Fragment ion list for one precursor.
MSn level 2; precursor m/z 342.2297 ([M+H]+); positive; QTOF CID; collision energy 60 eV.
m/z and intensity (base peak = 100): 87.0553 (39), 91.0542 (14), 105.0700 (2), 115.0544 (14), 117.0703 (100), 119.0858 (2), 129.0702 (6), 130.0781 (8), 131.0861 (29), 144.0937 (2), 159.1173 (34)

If [M+H]+ is correct, the neutral compound is 342.2297 - 1.0073 = 341.2224 Da.
Within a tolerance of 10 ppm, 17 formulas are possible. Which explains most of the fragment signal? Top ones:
C16H28FN5O2 -0.8 ppm, 92%
C17H32N3O2P -2.3 ppm, 92%
C19H27N5O +2.5 ppm, 100%
C18H32ClN3O -2.8 ppm, 23%
C16H31N5OS -7.4 ppm, 92%
C19H27N5O explains the most fragment signal, so it is taken as the formula (+2.5 ppm, 9 rings plus double bonds).
Interpreting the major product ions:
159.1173 C12H15+, loss of C7H13N5O
131.0861 C10H11+, loss of C9H17N5O
130.0781 C10H10+, loss of C9H18N5O
129.0702 C10H9+, loss of C9H19N5O
117.0703 C9H9+, loss of C10H19N5O
115.0544 C9H7+, loss of C10H21N5O
91.0542 C7H7+, loss of C12H21N5O; benzyl/tropylium
87.0553 C3H7N2O+, loss of C16H21N3
Rough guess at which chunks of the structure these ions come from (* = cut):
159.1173 *C(C)c1ccc2c(c1)CCCC2
131.0861 *c1ccc2c(c1)CCCC2
130.0781 *c1ccc2c(c1)CCCC2
129.0702 *c1ccc2c(c1)CCCC2
Solution: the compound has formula C19H27N5O and SMILES CCc1nncn1CCNC(=O)NC(C)c1ccc2c(c1)CCCC2.
